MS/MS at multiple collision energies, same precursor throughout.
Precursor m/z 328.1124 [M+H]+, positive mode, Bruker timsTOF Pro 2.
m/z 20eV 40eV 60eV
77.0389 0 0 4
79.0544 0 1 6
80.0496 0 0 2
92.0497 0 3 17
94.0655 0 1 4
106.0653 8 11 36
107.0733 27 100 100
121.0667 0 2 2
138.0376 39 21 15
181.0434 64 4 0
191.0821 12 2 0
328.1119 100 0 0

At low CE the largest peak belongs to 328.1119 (C17H18N3O2S+); by high CE, 107.0733 (C7H9N+) is largest.
Fragment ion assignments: 191.0821 C10H11N2O2+, 181.0434 C8H9N2OS+, 138.0376 C7H8NS+, 107.0733 C7H9N+, 106.0653 C7H8N+, 92.0497 C6H6N+
Which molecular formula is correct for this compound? C17H17N3O2S
Which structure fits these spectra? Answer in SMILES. COc1cccc(Cc2nnc(SCc3cncc(C)c3)o2)c1
